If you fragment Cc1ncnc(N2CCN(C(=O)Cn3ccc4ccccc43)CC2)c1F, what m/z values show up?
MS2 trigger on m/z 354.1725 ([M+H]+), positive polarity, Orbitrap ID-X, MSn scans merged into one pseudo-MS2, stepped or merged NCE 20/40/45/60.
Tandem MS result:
high (>30%)	95.049 [C6H7O+] 130.065 [C9H8N+] 354.172 [C19H21FN5O+]
mid (5-30%)	51.023 [C4H3+] 77.038 [C6H5+] 103.054 105.045 [C6H5N2+] 132.081 [C9H10N+]
